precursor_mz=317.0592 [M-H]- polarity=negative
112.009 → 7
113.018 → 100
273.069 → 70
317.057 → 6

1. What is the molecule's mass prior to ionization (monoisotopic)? 318.0674
2. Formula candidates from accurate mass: C16H7FN6O (-0.2 ppm), C15H14N2O4S (-3.0 ppm), C15H20ClFS2 (-4.5 ppm), C11H10N8O2S (+5.5 ppm), C16H10N6S (-7.2 ppm); 79 CHNOPSFCl formulas within 10 ppm
3. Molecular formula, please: C15H14N2O4S
4. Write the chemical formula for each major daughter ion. 273.069 C14H13N2O2S-, 113.018 C4H5N2S-
5. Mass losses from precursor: CO2 (carbon dioxide) to 273.069
6. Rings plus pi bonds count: 10
7. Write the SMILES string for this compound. O=C(O)c1csc(CNC(=O)C2OCCc3ccccc32)n1
8. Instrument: Bruker timsTOF Pro 2
9. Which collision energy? 20/40/60 eV combined
10. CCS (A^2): 181.9
